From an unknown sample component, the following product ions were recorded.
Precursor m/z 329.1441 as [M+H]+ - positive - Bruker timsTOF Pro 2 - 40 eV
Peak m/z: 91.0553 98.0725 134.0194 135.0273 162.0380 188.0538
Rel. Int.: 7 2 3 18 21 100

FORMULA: C17H20N4OS
SMILES: CC(C)c1nc(CNC(C)c2nc(-c3ccccc3)cs2)no1
NAME: [1-(4-phenyl-1,3-thiazol-2-yl)ethyl]({[5-(propan-2-yl)-1,2,4-oxadiazol-3-yl]methyl})amine
